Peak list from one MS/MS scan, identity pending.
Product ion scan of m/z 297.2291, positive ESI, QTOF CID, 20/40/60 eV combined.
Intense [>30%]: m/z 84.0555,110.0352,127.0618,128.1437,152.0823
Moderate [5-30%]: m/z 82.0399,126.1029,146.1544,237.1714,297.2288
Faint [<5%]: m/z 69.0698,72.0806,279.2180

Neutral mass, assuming [M+H]+: 297.2291 - 1.0073 = 296.2218 Da.
Searched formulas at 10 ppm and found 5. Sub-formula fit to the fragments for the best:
C8H28N10S -0.3 ppm, 21%
C15H28N4O2 +2.0 ppm, 100%
C10H29ClN8 +4.9 ppm, 71%
C8H25FN10O +7.2 ppm, 22%
The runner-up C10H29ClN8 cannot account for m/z 279.2180, which C15H28N4O2 explains as C15H27N4O+.
The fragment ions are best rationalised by C15H28N4O2 (delta +2.0 ppm, RDBE 4).
With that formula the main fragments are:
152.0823 C7H10N3O+, loss of C8H19NO
128.1437 C8H18N+, loss of C7H11N3O2
127.0618 C4H7N4O+, loss of C11H22O
110.0352 C4H4N3O+, loss of C11H25NO
84.0555 C3H6N3+, loss of C12H23NO2
Cleaved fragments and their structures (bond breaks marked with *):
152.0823 *C(=O)Nc1ccnn1C(C)C
128.1437 *NCC(*)(CCC)CCC
127.0618 *NC(=O)Nc1ccnn1*
110.0352 *C(=O)Nc1ccnn1*
Name: 3-(2-hydroxy-2-propylpentyl)-1-[1-(propan-2-yl)-1H-pyrazol-5-yl]urea; Formula: C15H28N4O2; SMILES: CCCC(O)(CCC)CNC(=O)Nc1ccnn1C(C)C
